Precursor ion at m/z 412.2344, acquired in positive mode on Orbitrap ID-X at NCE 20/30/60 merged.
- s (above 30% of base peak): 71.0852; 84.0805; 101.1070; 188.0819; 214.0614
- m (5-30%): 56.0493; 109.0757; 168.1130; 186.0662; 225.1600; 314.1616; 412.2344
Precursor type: [M+H]+. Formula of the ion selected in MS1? C22H30N5O3+. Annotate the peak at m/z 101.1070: C5H13N2+. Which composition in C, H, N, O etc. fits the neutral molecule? C22H29N5O3. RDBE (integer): 11. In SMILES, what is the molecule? CCC(CC)C(=O)N1CCC(NC(=O)Nc2ccc(Oc3cccnc3)nc2)CC1.
